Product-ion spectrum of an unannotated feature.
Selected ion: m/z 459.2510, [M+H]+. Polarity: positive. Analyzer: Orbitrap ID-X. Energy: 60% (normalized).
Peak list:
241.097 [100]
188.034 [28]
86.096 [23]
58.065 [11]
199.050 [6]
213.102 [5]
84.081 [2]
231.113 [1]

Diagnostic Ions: 58.065 = dimethyliminium
Formula: C26H30N6O2
Groups: amide; lactam; tertiary amine; benzene ring; indole; imidazole
Smiles: CC1CCNC(=O)c2cc3ccc(C(=O)Nc4nc5ccccc5n4CCCN(C)C)cc3n21
